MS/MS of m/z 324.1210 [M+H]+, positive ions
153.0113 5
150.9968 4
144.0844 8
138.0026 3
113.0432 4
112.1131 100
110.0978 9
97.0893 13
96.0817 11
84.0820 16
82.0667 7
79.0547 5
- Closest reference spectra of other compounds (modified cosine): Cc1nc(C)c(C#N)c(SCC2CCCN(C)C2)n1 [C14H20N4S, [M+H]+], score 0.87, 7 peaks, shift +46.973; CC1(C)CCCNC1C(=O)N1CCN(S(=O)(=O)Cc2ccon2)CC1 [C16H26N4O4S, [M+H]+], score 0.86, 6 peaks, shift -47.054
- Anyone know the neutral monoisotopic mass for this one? 323.1126
- Formulas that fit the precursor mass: C9H18ClF4N5O (+0.4 ppm), C12H19F6NS (-1.6 ppm), C15H21N3OS2 (+3.5 ppm), C14H18ClN5O2 (-3.6 ppm), C12H17ClF3N5 (+3.9 ppm); 56 CHNOPSFCl formulas within 10 ppm
- Deduce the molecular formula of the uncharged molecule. C15H21N3OS2
- SMILES: CCn1c(SCC2CCCN(C)C2)nc2ccsc2c1=O
- Instrument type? Bruker timsTOF Pro 2
- Collision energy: 60 eV
- CCS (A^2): 170.9
